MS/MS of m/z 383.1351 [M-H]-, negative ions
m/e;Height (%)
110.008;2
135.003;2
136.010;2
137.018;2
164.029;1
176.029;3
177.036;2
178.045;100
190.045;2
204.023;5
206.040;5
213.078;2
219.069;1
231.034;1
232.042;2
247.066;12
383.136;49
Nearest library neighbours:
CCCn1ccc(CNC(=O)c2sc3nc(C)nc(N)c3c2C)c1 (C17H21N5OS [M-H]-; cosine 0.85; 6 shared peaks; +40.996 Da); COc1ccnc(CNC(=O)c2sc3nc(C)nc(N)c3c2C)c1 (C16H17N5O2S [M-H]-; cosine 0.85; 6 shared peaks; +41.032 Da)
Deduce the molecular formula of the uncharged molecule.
C20H21FN4OS
Which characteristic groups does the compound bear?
amide, benzene ring, pyrrolidine, thiophene, pyrimidine, aryl fluoride
Give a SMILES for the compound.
Cc1nc(N)c2c(C)c(C(=O)N3CCC(C)(c4cccc(F)c4)C3)sc2n1
Molecule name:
6-[3-(3-fluorophenyl)-3-methylpyrrolidine-1-carbonyl]-2,5-dimethylthieno[2,3-d]pyrimidin-4-amine
MS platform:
Bruker timsTOF Pro 2
Energy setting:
40 eV
Collision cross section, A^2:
197.2
